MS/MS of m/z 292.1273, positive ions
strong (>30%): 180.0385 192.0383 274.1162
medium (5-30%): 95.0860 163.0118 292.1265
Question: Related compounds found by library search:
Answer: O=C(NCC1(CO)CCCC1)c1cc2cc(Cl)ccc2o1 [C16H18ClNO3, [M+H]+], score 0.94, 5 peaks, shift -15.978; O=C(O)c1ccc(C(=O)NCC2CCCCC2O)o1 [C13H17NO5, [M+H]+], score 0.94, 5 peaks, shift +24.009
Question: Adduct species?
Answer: [M+H]+
Question: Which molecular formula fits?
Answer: C12H16F3N3O2
Question: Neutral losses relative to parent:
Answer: H2O (water) to 274.1162
Question: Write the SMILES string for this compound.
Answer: O=C(NCC1CCCCC1O)c1nc[nH]c1C(F)(F)F
Question: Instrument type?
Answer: Bruker timsTOF Pro 2
Question: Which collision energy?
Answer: 20 eV
Question: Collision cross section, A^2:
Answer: 160.5
